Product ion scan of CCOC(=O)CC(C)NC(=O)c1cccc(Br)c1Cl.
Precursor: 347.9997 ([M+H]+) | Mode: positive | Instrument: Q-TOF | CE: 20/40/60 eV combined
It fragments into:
TALL [30-100%]:
188.9107 216.9064 259.9476 301.9585
MEDIUM [5-30%]:
233.9322
SHORT [0-5%]:
109.9924 152.9344
